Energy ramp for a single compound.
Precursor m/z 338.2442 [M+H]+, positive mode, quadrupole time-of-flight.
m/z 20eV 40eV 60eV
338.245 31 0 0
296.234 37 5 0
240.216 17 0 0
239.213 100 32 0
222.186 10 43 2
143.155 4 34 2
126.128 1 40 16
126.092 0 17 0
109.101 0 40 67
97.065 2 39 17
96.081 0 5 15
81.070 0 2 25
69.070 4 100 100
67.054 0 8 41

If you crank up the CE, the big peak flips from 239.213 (C14H27N2O+) to 69.070 (C5H9+).
{"fragments": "296.234 C16H30N3O2+, 239.213 C14H27N2O+, 222.186 C14H24NO+, 143.155 C8H19N2+, 126.128 C8H16N+, 126.092 C7H12NO+, 109.101 C8H13+, 97.065 C6H9O+", "formula": "C18H31N3O3", "smiles": "CC(=O)NCC(=O)NCC1CCC(CNC(=O)C2(C)CCC2)CC1", "name": "1-methyl-N-{[(1r,4r)-4-[(2-acetamidoacetamido)methyl]cyclohexyl]methyl}cyclobutane-1-carboxamide"}
